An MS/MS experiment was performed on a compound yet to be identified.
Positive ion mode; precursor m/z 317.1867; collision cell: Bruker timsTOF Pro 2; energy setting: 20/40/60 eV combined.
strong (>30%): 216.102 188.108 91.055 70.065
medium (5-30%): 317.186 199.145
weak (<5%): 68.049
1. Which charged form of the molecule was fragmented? [M+H]+
2. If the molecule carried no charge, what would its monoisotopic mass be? 316.1787
3. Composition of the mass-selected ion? C18H25N2O3+
4. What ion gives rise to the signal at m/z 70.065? C4H8N+
5. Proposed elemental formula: C18H24N2O3
6. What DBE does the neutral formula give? 8
7. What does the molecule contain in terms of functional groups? amide, benzene ring, pyrrolidine
8. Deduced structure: O=C(NC1CCOCC1)C1CCCN1C(=O)Cc1ccccc1
